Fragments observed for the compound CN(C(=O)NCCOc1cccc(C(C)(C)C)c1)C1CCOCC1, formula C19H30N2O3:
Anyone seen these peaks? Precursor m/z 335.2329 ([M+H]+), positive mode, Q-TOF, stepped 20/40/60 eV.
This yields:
abundant (> 30 %): 116.1077 [C6H14NO+], 83.0499 [C5H7O+]
less abundant (5–30 %): 185.1290 [C9H17N2O2+], 335.2341 [C19H31N2O3+], 85.0655 [C5H9O+], 113.0715 [C5H9N2O+], 142.0867 [C7H12NO2+], 101.0715 [C4H9N2O+]
low abundance (≤ 5 %): 67.0551 [C5H7+]
